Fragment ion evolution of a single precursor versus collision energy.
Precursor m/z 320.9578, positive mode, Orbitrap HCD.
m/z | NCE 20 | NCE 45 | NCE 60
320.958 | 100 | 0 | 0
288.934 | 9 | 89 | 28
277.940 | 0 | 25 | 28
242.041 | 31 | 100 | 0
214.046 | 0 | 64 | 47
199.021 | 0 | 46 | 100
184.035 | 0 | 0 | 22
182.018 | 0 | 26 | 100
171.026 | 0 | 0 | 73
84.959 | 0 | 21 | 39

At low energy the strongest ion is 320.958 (C14H10BrO2S+), but at high energy 199.021 (C12H7OS+) outgrows it.
Question: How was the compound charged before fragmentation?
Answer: [M+H]+
Question: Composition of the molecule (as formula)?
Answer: C14H9BrO2S
Question: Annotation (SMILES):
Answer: COc1cc2ccccc2c(=O)c2cc(Br)sc12
Question: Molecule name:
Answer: 2-Bromo-10-methoxy-1-thiabenzo[f]azulen-4-one
